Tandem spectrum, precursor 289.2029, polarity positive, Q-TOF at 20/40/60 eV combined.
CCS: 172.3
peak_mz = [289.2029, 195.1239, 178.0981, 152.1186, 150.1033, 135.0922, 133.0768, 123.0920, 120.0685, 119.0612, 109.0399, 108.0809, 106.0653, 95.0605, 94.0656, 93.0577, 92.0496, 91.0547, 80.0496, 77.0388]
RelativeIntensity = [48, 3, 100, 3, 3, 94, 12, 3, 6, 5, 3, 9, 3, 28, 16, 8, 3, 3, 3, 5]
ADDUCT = [M+H]+
FORMULA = C16H24N4O
FRAGMENTS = 178.0981 C9H12N3O+, 135.0922 C8H11N2+, 95.0605 C5H7N2+
SMILES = Cn1cc(C2CCN(C(=O)NCC3(C4CC4)CC3)C2)cn1
NAME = N-({[1,1'-bi(cyclopropane)]-1-yl}methyl)-3-(1-methyl-1H-pyrazol-4-yl)pyrrolidine-1-carboxamide
